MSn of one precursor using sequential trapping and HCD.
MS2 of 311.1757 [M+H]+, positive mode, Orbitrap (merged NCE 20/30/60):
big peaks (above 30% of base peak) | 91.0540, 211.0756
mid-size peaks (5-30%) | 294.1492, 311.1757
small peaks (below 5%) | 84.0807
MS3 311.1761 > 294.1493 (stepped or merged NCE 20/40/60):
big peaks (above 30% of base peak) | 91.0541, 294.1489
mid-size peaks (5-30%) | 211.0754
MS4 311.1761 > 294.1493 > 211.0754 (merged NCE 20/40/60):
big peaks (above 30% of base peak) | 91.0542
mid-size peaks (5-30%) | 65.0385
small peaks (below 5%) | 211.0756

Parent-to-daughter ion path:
C19H23N2O2+ -(H3N)-> C19H20NO2+ -(C5H9N)-> C14H11O2+
{"formula": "C19H22N2O2", "smiles": "C1CCC1(N)CNC(=O)c1ccc(OCc2ccccc2)cc1"}
